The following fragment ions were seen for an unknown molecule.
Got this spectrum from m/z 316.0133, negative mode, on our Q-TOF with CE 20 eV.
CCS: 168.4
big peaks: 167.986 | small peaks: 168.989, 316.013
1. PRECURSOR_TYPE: [M-H]-
2. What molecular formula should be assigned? C14H8ClN3O4
3. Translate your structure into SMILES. O=c1oc2cc(Cl)ccc2n1Cc1nc(-c2ccco2)no1
